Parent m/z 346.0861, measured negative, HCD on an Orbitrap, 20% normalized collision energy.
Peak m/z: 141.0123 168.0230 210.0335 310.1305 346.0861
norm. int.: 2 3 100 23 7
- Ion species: [M-H]-
- Candidate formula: C16H17N3O4S
- Proposed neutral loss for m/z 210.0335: C8H8O2
- Proposed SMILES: COc1ccc2c(c1)OCCN(C(=O)c1csc(NC(C)=O)n1)C2
